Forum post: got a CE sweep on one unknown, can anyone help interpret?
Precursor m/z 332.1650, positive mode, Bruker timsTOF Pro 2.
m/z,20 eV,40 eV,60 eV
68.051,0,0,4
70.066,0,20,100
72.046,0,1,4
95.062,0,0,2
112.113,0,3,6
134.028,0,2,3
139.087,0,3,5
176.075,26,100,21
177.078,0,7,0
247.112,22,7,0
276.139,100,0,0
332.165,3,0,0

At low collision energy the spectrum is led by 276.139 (C11H22N3O3S+); at high energy, 70.066 (C4H8N+) takes over.
{"adduct": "[M+H]+", "fragments": "276.139 C11H22N3O3S+; 247.112 C10H19N2O3S+; 176.075 C7H14NO2S+; 70.066 C4H8N+", "formula": "C14H25N3O4S", "smiles": "CCCS(=O)(=O)N1CCCC1C(=O)N1CCN(C(=O)CC)C1"}
